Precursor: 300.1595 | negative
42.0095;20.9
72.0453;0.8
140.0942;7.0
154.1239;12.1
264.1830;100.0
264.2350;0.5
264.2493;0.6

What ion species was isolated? [M+Cl]-. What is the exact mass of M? 265.1903. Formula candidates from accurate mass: C13H23N5O (-0.6 ppm), C12H27NO5 (+4.4 ppm), C10H24FN5O2 (-4.9 ppm). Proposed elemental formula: C13H23N5O. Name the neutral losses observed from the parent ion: ClH (hydrogen chloride) to 264.1830. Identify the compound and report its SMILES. CC(CN(C)C(=O)C1CCCC1(C)C)c1nn[nH]n1. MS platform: Orbitrap ID-X. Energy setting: stepped or merged NCE 15/20/60.
